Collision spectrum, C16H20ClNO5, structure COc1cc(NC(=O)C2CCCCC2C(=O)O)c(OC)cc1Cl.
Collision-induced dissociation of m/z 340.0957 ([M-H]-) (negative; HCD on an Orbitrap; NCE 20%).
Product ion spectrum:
>30%: m/z 153.0548 / 340.0945
5-30%: m/z 171.0084 / 186.0318 / 322.0839
